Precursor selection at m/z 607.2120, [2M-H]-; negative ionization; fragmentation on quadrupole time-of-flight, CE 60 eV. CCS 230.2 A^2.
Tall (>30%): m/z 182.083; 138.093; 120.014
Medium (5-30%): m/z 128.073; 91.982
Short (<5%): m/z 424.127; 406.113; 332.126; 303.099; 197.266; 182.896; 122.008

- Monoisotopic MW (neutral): 304.1093
- Identify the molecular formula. C12H20N2O5S
- Connectivity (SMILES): O=C(O)C1CCCN(C(=O)CCN2CCCS2(=O)=O)C1
- State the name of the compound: 1-[3-(1,1-dioxo-1lambda6,2-thiazolidin-2-yl)propanoyl]piperidine-3-carboxylic acid
